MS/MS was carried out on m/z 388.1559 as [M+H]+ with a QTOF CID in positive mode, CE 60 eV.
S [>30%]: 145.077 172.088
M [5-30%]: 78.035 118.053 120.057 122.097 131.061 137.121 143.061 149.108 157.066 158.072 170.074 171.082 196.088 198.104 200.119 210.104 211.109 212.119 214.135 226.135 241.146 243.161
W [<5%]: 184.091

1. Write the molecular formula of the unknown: C17H21N7O2S
2. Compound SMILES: Cn1nncc1S(=O)(=O)N1Cc2cnn(-c3ccccn3)c2CC(C)(C)C1
